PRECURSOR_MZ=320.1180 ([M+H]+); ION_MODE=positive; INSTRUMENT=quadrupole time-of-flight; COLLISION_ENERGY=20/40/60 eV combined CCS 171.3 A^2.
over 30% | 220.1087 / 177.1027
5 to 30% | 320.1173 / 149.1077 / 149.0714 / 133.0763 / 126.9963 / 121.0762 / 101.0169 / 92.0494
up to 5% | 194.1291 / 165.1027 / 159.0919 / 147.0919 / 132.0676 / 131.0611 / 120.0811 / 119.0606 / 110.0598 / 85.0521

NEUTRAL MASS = 319.1103
PRECURSOR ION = C14H18N5O2S+
FORMULA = C14H17N5O2S
SMILES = O=C(NCc1cccnc1N1CCOCC1)Nc1nccs1
